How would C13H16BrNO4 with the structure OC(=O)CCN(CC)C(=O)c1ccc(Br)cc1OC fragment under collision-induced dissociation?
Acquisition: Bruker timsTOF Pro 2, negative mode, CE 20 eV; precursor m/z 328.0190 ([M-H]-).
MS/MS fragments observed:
328.020 15
255.997 100
241.983 35
78.917 30
CCS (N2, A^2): 178.8
